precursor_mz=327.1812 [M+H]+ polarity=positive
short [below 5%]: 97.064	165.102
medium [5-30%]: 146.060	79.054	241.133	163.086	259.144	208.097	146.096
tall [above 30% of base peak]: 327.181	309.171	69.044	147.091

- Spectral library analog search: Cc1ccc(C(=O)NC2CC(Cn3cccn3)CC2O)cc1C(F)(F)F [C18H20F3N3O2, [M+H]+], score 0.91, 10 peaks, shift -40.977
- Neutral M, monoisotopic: 326.1743
- Formula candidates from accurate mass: C18H22N4O2 (-1.1 ppm), C9H24FN8O2P (-1.4 ppm), C13H23ClN8 (+1.5 ppm), C17H26O6 (+3.0 ppm); 17 CHNOPSFCl formulas within 5 ppm
- Neutral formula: C18H22N4O2
- Precursor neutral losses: H2O (water) to 309.171
- Structure, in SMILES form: O=C(NC1CC(Cn2cccn2)CC1O)c1ccnc2c1CCC2
- Which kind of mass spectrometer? Orbitrap ID-X
- CE: NCE 20
